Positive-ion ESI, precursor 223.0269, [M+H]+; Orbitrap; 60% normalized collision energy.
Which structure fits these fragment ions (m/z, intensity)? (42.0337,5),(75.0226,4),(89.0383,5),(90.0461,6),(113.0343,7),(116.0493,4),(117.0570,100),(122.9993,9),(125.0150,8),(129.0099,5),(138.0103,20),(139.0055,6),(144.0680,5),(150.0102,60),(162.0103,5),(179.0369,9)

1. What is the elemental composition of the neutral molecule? C10H7ClN2O2
2. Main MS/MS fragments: 179.0369 C9H8ClN2+, 125.0150 C7H6Cl+, 113.0343 C4H5N2O2+
3. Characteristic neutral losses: CO2 (carbon dioxide) to 179.0369
4. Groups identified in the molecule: carboxylic acid; benzene ring; imidazole; aryl chloride
5. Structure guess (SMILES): O=C(O)c1cncn1-c1ccccc1Cl
